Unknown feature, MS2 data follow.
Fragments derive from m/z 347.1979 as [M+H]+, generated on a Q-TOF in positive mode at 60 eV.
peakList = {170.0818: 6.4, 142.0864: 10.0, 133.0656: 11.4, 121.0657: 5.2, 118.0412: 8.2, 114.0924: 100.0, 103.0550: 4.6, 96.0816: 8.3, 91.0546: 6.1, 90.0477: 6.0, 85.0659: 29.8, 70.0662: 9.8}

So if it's [M+H]+, the molecule itself is 347.1979 - 1.0073 = 346.1906 Da.
40 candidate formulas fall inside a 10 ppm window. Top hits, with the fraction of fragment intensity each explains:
C12H26N8O2S +2.0 ppm, 96%
C17H23FN6O -3.2 ppm, 97%
C19H26N2O4 +3.9 ppm, 100%
On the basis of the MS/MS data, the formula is C19H26N2O4 (+3.9 ppm; 8 rings and double bonds).
Candidate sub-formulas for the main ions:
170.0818 C8H12NO3+, loss of C11H15NO
142.0864 C7H12NO2+, loss of C12H15NO2
133.0656 C9H9O+, loss of C10H18N2O3
118.0412 C8H6O+, loss of C11H21N2O3
114.0924 C6H12NO+, loss of C13H15NO3
96.0816 C6H10N+, loss of C13H17NO4
91.0546 C7H7+, loss of C12H20N2O4
85.0659 C5H9O+, loss of C14H18N2O3
70.0662 C4H8N+, loss of C15H19NO4
Cleavage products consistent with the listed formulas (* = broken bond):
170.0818 *C(=O)CN1CCCCC(O)C1=O
142.0864 *CN1CCCCC(O)C1=O
133.0656 *Oc1cccc(C2(*)CC2)c1
85.0659 *CCCCC(*)O
The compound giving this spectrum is 2-(3-hydroxy-2-oxoazepan-1-yl)-N-{[1-(3-methoxyphenyl)cyclopropyl]methyl}acetamide, C19H26N2O4, SMILES COc1cccc(C2(CNC(=O)CN3CCCCC(O)C3=O)CC2)c1.
